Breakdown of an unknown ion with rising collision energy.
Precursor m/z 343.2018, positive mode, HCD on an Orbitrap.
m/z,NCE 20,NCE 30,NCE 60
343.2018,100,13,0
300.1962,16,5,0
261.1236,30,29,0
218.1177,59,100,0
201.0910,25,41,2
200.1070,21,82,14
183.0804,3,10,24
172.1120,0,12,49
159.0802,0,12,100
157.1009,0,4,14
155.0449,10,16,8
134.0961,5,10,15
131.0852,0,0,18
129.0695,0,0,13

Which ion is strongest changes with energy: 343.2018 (C20H27N2O3+) at the low end, 159.0802 (C11H11O+) at the high end.
{"adduct": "[M+H]+", "fragments": "300.1962 C19H26NO2+; 261.1236 C14H17N2O3+; 218.1177 C13H16NO2+; 201.0910 C13H13O2+; 200.1070 C13H14NO+; 183.0804 C13H11O+; 172.1120 C12H14N+; 159.0802 C11H11O+", "formula": "C20H26N2O3", "name": "cyclohexyl 4-(4-ethylphenyl)-6-methyl-2-oxo-1,2,3,4-tetrahydropyrimidine-5-carboxylate", "smiles": "C1(=O)NC(C)=C(C(=O)OC2CCCCC2)C(c2ccc(CC)cc2)N1"}
